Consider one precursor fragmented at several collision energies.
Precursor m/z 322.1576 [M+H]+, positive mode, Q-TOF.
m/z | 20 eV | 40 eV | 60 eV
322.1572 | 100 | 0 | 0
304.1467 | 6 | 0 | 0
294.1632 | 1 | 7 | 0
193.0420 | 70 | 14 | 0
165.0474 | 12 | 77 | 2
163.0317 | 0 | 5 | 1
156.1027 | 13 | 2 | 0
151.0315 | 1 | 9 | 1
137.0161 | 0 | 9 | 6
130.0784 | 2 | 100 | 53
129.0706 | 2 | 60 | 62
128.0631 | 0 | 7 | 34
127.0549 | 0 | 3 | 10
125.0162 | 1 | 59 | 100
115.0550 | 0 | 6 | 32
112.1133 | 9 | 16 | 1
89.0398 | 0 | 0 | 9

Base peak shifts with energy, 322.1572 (C18H25ClNO2+) first, then 125.0162 (C7H6Cl+) at the top of the ramp.
Identify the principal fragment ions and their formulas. 193.0420 C11H10ClO+, 165.0474 C10H10Cl+, 156.1027 C8H14NO2+, 130.0784 C10H10+, 129.0706 C10H9+, 128.0631 C10H8+, 125.0162 C7H6Cl+, 115.0550 C9H7+. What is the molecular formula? C18H24ClNO2. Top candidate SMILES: CC(O)C1CCN(C(=O)C2(Cc3cccc(Cl)c3)CC2)CC1.
